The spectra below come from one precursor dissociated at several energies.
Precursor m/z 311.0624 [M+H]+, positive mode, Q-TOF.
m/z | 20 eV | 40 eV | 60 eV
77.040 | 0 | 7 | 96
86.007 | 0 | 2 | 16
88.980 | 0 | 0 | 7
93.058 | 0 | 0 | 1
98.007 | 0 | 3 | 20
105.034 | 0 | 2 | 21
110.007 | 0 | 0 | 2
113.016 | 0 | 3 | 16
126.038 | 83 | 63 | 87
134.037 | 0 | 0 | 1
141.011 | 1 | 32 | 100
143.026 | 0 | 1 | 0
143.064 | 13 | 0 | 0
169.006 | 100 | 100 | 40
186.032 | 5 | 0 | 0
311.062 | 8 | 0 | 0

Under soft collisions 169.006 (C8H6ClO2+) leads; under hard collisions 141.011 (C7H6ClO+) leads.
{"fragments": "169.006 C8H6ClO2+, 143.064 C6H11N2S+, 141.011 C7H6ClO+, 126.038 C6H8NS+, 113.016 C6H6Cl+, 105.034 C7H5O+, 86.007 C3H4NS+, 77.040 C6H5+", "formula": "C14H15ClN2O2S", "smiles": "Cc1cc(O)c(Cl)cc1C(=O)NC(C)(C)c1nccs1"}
